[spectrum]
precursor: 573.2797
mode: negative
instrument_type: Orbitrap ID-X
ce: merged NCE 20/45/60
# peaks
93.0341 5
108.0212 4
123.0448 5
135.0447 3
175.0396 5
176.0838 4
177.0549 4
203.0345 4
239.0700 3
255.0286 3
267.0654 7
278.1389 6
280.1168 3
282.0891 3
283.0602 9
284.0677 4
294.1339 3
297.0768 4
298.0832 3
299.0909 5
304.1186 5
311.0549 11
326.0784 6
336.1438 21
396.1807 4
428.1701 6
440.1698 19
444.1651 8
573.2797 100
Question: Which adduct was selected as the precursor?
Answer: [M-H]-
Question: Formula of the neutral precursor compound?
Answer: C30H42N2O9
Question: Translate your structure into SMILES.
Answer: CCc1c(O)cc(O)c(C(=O)c2ccc(OCCN3CCOCC3)c(OC)c2)c1CC(=O)N(CCOC)CCOC
